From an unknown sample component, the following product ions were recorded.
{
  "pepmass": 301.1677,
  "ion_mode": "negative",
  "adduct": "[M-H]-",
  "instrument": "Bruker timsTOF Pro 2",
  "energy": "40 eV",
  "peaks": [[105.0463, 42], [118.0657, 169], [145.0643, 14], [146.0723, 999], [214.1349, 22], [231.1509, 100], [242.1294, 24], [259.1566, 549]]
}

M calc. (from [M-H]-): 301.1677 + 1.0073 = 302.1750 Da
Of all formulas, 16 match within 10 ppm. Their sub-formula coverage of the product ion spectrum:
C9H22N10S 0.0 ppm, 98%
C16H22N4O2 +2.3 ppm, 100%
C14H27N2O3P -3.2 ppm, 94%
C9H19FN10O +7.4 ppm, 100%
C11H20F2N8 -9.7 ppm, 70%
Tied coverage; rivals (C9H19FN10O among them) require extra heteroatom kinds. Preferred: C16H22N4O2, +2.3 ppm, RDBE 8.
Interpreting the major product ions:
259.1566 C14H19N4O-, loss of ketene (C2H2O)
146.0723 C8H8N3-, loss of C8H13NO2
Substructure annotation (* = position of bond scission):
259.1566 *NC(CC(C)C)C(=O)Nc1cc(C)c2cn[nH]c2c1
146.0723 *Nc1cc(C)c2cn[nH]c2c1
Verdict: CC(=O)NC(CC(C)C)C(=O)Nc1cc(C)c2cn[nH]c2c1 (formula C16H22N4O2).
